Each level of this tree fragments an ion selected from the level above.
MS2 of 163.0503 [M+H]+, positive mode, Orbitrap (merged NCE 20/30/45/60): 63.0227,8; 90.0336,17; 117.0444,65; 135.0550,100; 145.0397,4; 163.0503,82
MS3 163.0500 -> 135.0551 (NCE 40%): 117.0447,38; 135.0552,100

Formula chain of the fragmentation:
C8H7N2O2+ -(CO)-> C7H7N2O+
From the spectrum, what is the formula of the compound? C8H6N2O2. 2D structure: O=C(O)c1ccc2[nH]ccc2n1.
